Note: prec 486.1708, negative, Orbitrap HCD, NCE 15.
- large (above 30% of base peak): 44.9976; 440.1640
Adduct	[M+HCOO]-
Neutral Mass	441.1722
Neutral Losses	CH2O2 (formic acid from the adduct) to 440.1640
Formula	C23H27N3O4S
Groups	amide; sulfonamide; benzene ring; piperidine
Smiles	CCNC(=O)C1Cc2ccccc2N1C(=O)c1ccc(S(=O)(=O)N2CCCCC2)cc1
